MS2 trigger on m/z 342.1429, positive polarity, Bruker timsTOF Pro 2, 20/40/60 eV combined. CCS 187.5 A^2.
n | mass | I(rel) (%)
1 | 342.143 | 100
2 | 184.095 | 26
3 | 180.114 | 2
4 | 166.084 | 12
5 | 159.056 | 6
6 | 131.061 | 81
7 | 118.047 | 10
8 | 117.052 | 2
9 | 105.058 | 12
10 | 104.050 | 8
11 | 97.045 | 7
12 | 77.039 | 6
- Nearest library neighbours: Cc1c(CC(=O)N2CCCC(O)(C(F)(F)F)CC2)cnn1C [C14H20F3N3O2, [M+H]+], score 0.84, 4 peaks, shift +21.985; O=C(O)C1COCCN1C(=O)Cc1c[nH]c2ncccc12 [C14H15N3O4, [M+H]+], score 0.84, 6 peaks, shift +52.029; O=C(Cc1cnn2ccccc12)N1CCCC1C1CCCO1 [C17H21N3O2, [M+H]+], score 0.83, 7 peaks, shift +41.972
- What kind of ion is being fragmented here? [M+H]+
- Formula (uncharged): C16H18F3N3O2
- Which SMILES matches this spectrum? O=C(Cc1ccc2[nH]ncc2c1)N1CCC(CO)(C(F)(F)F)CC1
